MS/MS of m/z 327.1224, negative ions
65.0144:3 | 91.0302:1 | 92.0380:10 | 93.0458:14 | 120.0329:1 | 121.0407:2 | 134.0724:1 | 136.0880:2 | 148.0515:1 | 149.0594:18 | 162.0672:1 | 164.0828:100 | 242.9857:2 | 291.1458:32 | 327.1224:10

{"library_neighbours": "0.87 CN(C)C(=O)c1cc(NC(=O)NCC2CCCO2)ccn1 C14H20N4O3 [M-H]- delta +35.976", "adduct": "[M+Cl]-", "neutral_mass": "292.1535", "candidate_formulas": "C14H28O2S2 (-0.3 ppm), C9H21ClN8O (+1.1 ppm), C8H21N8O2P (+1.7 ppm), C14H20N4O3 (-1.9 ppm), C14H23ClF2N2 (+4.2 ppm); 8 CHNOPSFCl formulas within 5 ppm", "formula": "C14H20N4O3", "fragments": "291.1458 C14H19N4O3-, 164.0828 C8H10N3O-, 93.0458 C5H5N2-, 92.0380 C5H4N2-, 65.0144 C3HN2-", "smiles": "CN(C)C(=O)c1cc(NC(=O)NC2(C)CCOC2)ccn1", "instrument": "Orbitrap ID-X, MSn scans merged into one pseudo-MS2", "collision_energy": "NCE 15/20/40/60 merged"}
